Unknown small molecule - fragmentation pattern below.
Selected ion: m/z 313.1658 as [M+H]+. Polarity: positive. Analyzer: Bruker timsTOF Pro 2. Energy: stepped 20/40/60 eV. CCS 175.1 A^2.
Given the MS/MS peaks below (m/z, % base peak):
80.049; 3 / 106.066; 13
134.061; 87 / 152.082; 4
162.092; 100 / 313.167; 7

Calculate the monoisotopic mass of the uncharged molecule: 312.1586. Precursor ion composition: C17H21N4O2+. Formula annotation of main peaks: 162.092 C10H12NO+; 152.082 C7H10N3O+; 134.061 C8H8NO+; 106.066 C7H8N+. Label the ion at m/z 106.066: C7H8N+. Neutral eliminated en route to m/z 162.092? C7H9N3O. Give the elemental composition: C17H20N4O2. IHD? 10. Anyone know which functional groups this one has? urea, pyridine. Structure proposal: c1cc(C2OCCCC2NC(=O)Nc2cncc(C)c2)ccn1.
